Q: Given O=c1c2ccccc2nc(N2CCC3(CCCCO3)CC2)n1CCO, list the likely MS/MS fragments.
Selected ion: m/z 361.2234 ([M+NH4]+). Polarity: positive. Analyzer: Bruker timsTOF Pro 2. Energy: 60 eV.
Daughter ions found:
81.0704:2;
84.0813:6;
94.0660:5;
95.0739:6;
96.0818:10;
98.0972:19;
108.0825:5;
110.0971:100;
125.1074:3;
128.1078:3;
163.0487:21;
168.1387:5;
211.1815:68
CCS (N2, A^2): 180.5
